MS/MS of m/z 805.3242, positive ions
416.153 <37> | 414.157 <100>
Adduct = [2M+Na]+
Formula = C20H26ClN3O3
Instrument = Bruker timsTOF Pro 2
Collision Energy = 40 eV
Ccs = 271.0
